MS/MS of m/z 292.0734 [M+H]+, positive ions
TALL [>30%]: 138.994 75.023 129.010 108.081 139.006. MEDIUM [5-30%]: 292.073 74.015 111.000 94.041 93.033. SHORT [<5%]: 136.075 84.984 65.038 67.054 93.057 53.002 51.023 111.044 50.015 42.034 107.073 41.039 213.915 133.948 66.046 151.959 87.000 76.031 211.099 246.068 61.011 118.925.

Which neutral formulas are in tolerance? C15H14ClNO3 (-0.3 ppm), C10H17ClF3NOS (-3.5 ppm), C11H15F2N3S2 (-4.9 ppm); 25 CHNOPSFCl formulas within 5 ppm. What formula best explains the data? C15H14ClNO3. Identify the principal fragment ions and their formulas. 138.994 C7H4ClO+; 111.000 C6H4Cl+; 108.081 C7H10N+; 75.023 C6H3+; 74.015 C6H2+. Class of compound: Organic oxygen compounds > Organooxygen compounds > Carbonyl compounds. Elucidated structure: Cc1cc(CC(=O)O)n(C)c1C(=O)c1ccc(Cl)cc1. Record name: zomepirac. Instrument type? Orbitrap ID-X, MSn scans merged into one pseudo-MS2. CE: NCE 15/20/30/40/60 merged.
